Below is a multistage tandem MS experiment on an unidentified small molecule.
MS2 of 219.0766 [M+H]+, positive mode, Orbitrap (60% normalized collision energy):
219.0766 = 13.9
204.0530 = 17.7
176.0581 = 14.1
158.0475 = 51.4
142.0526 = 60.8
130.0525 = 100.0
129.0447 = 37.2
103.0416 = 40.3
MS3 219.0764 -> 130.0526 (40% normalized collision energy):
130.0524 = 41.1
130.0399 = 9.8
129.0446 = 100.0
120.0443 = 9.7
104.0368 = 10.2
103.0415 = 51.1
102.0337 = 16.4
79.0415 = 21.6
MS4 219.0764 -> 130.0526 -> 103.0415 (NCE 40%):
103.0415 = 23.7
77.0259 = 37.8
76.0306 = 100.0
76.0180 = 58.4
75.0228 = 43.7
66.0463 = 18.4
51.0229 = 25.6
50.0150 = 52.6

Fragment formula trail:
C11H11N2O3+ -(C3H5O3)-> C8H6N2+ -(CHN)-> C7H5N+
{"formula": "C11H10N2O3", "smiles": "c1c(OC)cccc1-n1ccc(C(=O)O)n1", "name": "1-(3-methoxyphenyl)-1H-pyrazole-3-carboxylic acid"}
